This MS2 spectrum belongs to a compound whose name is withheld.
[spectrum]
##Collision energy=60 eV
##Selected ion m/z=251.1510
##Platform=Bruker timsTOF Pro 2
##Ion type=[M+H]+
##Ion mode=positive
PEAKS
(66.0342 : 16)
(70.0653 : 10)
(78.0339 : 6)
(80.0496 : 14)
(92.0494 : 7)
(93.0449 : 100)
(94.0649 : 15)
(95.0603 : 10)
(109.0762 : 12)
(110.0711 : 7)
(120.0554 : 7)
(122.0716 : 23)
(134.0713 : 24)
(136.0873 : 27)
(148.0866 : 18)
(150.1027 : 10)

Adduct [M+H]+ -> M = 251.1510 - 1.0073 = 250.1437 Da
With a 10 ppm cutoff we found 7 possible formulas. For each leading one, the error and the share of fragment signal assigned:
C12H18N4O2 +3.0 ppm, 100%
C10H23N2O3P -3.6 ppm, 12%
C7H19ClN8 +6.4 ppm, 3%
Fragment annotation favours C12H18N4O2, with a +3.0 ppm error and RDBE of 6.
Fragment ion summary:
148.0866 C8H10N3+, loss of C4H9NO2
136.0873 C7H10N3+, loss of C5H9NO2
134.0713 C7H8N3+, loss of C5H11NO2
122.0716 C6H8N3+, loss of C6H11NO2
94.0649 C6H8N+, loss of C6H11N3O2
93.0449 C5H5N2+, loss of C7H14N2O2
66.0342 C4H4N+, loss of C8H15N3O2
Q: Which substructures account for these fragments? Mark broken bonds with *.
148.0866 *CCN(C*)c1nccc(C)n1
93.0449 *c1nccc(C)n1
Compound: COCCN1CCN(c2nccc(C)n2)CC1=O; Formula: C12H18N4O2
